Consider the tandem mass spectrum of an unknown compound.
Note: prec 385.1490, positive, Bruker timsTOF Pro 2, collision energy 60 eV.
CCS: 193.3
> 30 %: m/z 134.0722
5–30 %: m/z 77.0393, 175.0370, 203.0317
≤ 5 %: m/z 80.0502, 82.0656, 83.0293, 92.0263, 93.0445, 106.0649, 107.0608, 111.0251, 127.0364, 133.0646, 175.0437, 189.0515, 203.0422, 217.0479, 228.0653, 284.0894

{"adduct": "[M+H]+", "formula": "C17H19F3N4O3", "smiles": "COCc1nc2n(n1)CC(NC(=O)c1cccc(OCC(F)(F)F)c1)CC2"}
